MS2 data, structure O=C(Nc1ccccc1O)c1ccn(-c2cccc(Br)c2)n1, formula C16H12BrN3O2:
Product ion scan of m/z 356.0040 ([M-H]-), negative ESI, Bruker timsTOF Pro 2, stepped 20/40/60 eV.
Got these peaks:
Strong: 78.9189,134.0253,220.9725,356.0042
Weak: 141.0453
Collision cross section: 180.7
